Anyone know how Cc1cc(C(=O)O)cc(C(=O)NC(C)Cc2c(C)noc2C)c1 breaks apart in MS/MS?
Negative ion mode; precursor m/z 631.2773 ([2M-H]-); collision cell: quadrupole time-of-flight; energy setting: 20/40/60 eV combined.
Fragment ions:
110.0606 3
134.0613 4
160.0768 2
271.1446 19
315.1350 100
631.2764 2
CCS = 256.9
